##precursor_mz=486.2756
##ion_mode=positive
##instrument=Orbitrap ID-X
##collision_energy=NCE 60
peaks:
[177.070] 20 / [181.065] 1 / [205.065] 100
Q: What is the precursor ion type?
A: [M+H]+
Q: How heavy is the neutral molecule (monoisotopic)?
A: 485.2678
Q: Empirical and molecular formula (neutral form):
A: C30H35N3O3
Q: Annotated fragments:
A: 205.065 C15H9O+; 177.070 C14H9+
Q: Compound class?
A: Anthracenes / Anthracenecarboxylic acids and derivatives
Q: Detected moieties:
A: amide; tertiary amine; benzene ring; piperidine; morpholine
Q: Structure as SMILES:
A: O=C(c1c2ccccc2cc2ccccc12)N1CCC(N2CCCC(C(=O)N3CCOCC3)C2)CC1
